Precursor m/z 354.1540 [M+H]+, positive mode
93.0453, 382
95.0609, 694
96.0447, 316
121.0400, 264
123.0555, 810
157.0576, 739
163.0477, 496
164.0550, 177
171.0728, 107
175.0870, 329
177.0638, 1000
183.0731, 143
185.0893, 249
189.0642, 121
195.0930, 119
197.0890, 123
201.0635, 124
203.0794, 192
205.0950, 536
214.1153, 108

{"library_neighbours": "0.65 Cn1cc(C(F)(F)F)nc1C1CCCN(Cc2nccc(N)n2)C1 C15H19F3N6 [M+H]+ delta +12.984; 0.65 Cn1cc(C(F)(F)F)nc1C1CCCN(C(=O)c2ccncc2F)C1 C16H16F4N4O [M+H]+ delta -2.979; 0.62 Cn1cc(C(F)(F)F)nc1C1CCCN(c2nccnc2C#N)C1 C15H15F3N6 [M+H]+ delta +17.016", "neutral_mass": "353.1463", "candidate_formulas": "C16H18F3N5O (+1.1 ppm), C15H29Cl2N3S (+2.3 ppm), C15H22F3NO5 (+4.9 ppm), C12H25Cl2N7O (-8.6 ppm), C15H20FN5O4 (-9.1 ppm); 55 CHNOPSFCl formulas within 10 ppm", "formula": "C16H18F3N5O", "precursor_ion": "C16H19F3N5O+", "fragments": "177.0638 C7H8F3N2+, 157.0576 C7H7F2N2+, 123.0555 C6H7N2O+", "smiles": "Cc1nnccc1C(=O)N1CCCC(c2nc(C(F)(F)F)cn2C)C1", "name": "3-methyl-4-{3-[1-methyl-4-(trifluoromethyl)-1H-imidazol-2-yl]piperidine-1-carbonyl}pyridazine", "instrument": "Bruker timsTOF Pro 2", "collision_energy": "60 eV", "ccs": "173.4"}
